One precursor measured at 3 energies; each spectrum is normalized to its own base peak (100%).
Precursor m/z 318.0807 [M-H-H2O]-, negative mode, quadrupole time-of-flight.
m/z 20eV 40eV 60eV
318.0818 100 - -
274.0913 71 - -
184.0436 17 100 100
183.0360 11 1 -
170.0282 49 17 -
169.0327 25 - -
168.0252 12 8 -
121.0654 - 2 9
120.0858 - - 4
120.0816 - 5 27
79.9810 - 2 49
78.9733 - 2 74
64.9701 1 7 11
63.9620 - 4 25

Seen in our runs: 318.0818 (C16H16NO4S-) tops the low-energy scan, 184.0436 (C8H10NO2S-) tops the high-energy scan.
Molecular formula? C16H19NO5S. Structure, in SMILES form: CS(=O)(=O)Cc1ccccc1CNC(=O)C1(C(=O)O)CC=CC1. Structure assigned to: 1-({[2-(methanesulfonylmethyl)phenyl]methyl}carbamoyl)cyclopent-3-ene-1-carboxylic acid.
